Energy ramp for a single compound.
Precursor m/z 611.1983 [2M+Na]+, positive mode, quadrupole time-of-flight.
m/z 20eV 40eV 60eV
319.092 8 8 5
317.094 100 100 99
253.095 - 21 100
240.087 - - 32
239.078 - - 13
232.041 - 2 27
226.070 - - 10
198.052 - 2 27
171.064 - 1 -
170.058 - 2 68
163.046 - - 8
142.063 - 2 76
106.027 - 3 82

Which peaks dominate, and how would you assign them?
253.095 C13H14N2NaO2+, 232.041 C10H11NNaO2S+, 198.052 C10H9NNaO2+, 170.058 C9H9NNaO+, 142.063 C8H9NNa+, 106.027 C4H5NNaO+
Predicted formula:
C14H18N2O3S
Which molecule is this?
N-cyclopropyl-N'-(2-methanesulfinyl-1-phenylethyl)ethanediamide
Can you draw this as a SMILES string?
CS(=O)CC(NC(=O)C(=O)NC1CC1)c1ccccc1
